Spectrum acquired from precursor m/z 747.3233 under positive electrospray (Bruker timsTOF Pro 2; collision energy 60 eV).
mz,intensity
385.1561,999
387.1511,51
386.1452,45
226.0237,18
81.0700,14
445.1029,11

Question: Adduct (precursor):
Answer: [2M+Na]+
Question: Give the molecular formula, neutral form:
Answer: C19H26N2O3S
Question: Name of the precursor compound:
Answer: 1-{4-[(2-methyl-octahydro-1H-indol-1-yl)sulfonyl]phenyl}pyrrolidin-2-one
Question: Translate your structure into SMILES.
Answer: CC1CC2CCCCC2N1S(=O)(=O)c1ccc(N2CCCC2=O)cc1
